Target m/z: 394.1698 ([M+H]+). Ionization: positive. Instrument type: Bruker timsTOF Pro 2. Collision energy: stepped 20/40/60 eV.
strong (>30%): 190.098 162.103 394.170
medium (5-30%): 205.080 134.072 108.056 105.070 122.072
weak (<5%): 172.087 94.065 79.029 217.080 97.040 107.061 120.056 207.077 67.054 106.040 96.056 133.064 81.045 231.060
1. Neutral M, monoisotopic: 393.1623
2. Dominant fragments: 205.080 C11H13N2S+; 190.098 C10H12N3O+; 172.087 C10H10N3+; 162.103 C9H12N3+; 134.072 C7H8N3+; 122.072 C6H8N3+; 108.056 C5H6N3+; 105.070 C8H9+
3. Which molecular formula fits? C21H23N5OS
4. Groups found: amide, aniline nitrogen, benzene ring, piperidine, thiazole
5. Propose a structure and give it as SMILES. Cc1ccccc1Cc1cnc(NC(=O)C2CCCN(c3cnccn3)C2)s1
